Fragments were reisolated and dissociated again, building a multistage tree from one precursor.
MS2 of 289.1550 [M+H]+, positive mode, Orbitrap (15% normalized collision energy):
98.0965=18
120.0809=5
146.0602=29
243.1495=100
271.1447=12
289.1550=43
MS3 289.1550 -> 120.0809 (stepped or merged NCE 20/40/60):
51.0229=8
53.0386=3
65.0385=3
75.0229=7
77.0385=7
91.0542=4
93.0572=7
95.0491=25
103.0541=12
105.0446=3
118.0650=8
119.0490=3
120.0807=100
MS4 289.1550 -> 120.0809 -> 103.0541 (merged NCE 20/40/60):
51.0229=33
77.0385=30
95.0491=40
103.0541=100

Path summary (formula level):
C16H21N2O3+ -(C8H11NO3)-> C8H10N+ -(H3N)-> C8H7+
What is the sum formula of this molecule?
C16H20N2O3
Annotated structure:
O=C(NC1(C(=O)O)CCCCC1)N1CCc2ccccc21
